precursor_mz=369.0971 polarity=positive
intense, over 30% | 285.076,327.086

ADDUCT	[M+H]+
CANDIDATE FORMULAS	C20H16O7 (+0.6 ppm), C10H18Cl2F4N6 (-2.1 ppm), C13H22ClFN4OS2 (-2.5 ppm); 74 CHNOPSFCl formulas within 5 ppm
FORMULA	C20H16O7
PRECURSOR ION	C20H17O7+
CLASS	Phenylpropanoids and polyketides / Flavonoids
SMILES	o1c(-c2ccccc2)cc(=O)c2c(OC(C)=O)cc(OC(C)=O)c(OC)c12
NAME	5,7-Diacetoxy-8-methoxyflavone
INSTRUMENT	Orbitrap ID-X
COLLISION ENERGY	NCE 20%
